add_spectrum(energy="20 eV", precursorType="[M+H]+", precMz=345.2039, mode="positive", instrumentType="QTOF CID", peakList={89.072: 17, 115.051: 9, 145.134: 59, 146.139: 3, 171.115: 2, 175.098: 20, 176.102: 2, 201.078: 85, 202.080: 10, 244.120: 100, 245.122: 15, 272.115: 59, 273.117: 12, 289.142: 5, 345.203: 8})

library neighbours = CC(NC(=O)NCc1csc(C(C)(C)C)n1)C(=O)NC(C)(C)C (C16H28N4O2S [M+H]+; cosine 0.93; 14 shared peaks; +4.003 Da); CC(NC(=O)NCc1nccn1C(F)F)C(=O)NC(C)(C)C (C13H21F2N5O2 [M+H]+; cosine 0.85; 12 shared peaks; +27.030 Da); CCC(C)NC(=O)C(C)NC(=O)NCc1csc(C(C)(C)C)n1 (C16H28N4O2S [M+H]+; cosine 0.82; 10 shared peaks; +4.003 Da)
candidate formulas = C11H30Cl2N8 (-1.2 ppm), C17H24N6O2 (+1.6 ppm), C14H25FN6O3 (-1.7 ppm), C14H28ClF3N4 (+3.4 ppm), C14H28N6O2S (-8.2 ppm); 38 CHNOPSFCl formulas within 10 ppm
formula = C17H24N6O2
precursor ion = C17H25N6O2+
fragments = 244.120 C12H14N5O+, 201.078 C10H9N4O+, 145.134 C7H17N2O+
groups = amide; urea; pyridine; pyrazole
smiles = CC(NC(=O)Nc1cnn(Cc2ccccn2)c1)C(=O)NC(C)(C)C
